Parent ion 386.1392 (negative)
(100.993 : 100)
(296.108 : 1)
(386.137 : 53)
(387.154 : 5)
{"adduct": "[M-H]-", "formula": "C19H22ClN5O2", "groups": "amide; alcohol; benzene ring; imidazole; pyrazole; aryl chloride", "smiles": "Cc1nc2ccc(C(=O)NC3CC(Cn4cc(Cl)cn4)CC3O)cc2n1C", "instrument": "Bruker timsTOF Pro 2", "collision_energy": "20/40/60 eV combined", "ccs": "197.2"}
